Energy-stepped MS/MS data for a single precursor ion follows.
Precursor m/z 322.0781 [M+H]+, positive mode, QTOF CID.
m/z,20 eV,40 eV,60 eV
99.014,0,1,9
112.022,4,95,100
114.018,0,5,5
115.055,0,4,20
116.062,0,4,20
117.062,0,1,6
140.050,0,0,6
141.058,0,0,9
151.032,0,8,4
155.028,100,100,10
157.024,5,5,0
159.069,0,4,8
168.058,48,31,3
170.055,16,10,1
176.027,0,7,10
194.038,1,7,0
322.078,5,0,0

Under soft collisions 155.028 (C6H7N2OS+) leads; under hard collisions 112.022 (C5H6NS+) leads.
Formula	C15H16ClN3OS
Smiles	O=C(NCCc1nccs1)N1CCc2c(Cl)cccc2C1
